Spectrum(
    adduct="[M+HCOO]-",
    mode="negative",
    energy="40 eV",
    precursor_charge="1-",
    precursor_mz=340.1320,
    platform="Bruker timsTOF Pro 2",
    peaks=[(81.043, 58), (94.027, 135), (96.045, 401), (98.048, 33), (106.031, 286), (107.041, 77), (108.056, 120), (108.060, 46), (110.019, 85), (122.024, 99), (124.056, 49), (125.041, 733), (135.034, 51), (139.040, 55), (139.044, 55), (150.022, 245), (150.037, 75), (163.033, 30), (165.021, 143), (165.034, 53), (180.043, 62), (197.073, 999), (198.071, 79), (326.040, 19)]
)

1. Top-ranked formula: C14H18FN3O3
2. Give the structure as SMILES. COc1cc(F)cc(CNC(=O)NC2CC(=O)N(C)C2)c1
